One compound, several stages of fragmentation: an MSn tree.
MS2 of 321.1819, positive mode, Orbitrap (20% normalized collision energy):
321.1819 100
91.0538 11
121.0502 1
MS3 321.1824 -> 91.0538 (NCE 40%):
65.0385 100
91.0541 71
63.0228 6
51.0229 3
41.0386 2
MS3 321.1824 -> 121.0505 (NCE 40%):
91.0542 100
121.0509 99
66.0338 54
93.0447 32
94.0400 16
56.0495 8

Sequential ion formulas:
C18H21N6+ -(C11H14N6)-> C7H7+
C18H21N6+ -(C13H16N2)-> C5H5N4+
adduct	[M+H]+
formula	C18H20N6
smiles	C1C2CN(Cc3ccccc3)CC2CN1c1ncnc2[nH]ncc12
name	2-benzyl-5-{1H-pyrazolo[3,4-d]pyrimidin-4-yl}-octahydropyrrolo[3,4-c]pyrrole
